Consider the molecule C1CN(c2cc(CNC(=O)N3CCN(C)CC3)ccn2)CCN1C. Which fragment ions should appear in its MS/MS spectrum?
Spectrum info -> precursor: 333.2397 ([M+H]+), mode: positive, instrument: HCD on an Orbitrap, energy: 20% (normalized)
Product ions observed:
Product m/z & norm. int. (%) & assignment \\
101.107 & 100 & C5H13N2+ \\
176.082 & 7 & C9H10N3O+ \\
233.140 & 32 & C12H17N4O+ \\
276.182 & 4 & C14H22N5O+ \\
333.239 & 22 & C17H29N6O+ \\
